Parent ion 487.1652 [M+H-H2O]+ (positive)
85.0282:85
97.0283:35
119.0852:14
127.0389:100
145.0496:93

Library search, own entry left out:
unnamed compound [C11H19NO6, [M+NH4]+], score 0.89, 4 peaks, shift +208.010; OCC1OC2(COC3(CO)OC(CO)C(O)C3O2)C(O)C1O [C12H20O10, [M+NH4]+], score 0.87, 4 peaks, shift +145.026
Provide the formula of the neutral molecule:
C18H32O16
Which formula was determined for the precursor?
C18H31O15+
Product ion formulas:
145.0496 C6H9O4+; 127.0389 C6H7O3+; 85.0282 C4H5O2+
Any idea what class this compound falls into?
Organic oxygen compounds > Organooxygen compounds > Carbohydrates and carbohydrate conjugates
Q: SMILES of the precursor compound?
C1(OC2OC(CO)C(O)C(O)C2O)C(O)C(CO)OC1(CO)OC1OC(CO)C(O)C(O)C1O
What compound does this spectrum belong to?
Melezitose
MS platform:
Orbitrap ID-X
Which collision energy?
NCE 20%
